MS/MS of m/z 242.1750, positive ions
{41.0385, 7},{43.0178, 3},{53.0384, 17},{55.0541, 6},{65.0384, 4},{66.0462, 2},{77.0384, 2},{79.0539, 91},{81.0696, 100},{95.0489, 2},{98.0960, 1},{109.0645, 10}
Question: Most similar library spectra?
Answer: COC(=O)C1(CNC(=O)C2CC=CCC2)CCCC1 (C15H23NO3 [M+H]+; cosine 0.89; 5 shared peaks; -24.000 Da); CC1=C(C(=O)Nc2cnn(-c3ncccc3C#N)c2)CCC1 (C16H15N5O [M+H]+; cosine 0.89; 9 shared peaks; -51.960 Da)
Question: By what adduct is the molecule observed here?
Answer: [M+H]+
Question: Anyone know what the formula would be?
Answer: C13H23NO3
Question: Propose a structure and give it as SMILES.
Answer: CC=CC=C(C)C(=O)NC(CO)C(C)(O)CC
Question: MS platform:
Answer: Orbitrap ID-X
Question: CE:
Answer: NCE 60
